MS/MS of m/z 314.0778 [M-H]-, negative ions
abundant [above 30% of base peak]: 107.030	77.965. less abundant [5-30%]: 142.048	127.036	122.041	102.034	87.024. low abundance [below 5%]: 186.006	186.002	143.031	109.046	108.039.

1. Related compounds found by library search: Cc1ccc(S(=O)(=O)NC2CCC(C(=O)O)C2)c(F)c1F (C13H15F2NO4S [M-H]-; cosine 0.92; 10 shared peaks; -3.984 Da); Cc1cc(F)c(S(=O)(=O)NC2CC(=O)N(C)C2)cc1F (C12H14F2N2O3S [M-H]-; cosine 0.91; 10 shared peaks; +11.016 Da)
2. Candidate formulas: C13H15F2N3O2S (-0.7 ppm), C9H22N3O3PS2 (+3.4 ppm), C12H14FN3O6 (-5.0 ppm), C15H22ClNS2 (-10.0 ppm); 55 CHNOPSFCl formulas within 10 ppm
3. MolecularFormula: C13H15F2N3O2S
4. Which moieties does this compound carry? sulfonamide; benzene ring; pyrazole; aryl fluoride
5. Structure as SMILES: Cc1cc(F)c(S(=O)(=O)NCc2cnn(C)c2C)cc1F
6. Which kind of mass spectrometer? Bruker timsTOF Pro 2
7. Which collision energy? 60 eV
8. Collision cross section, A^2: 168.8
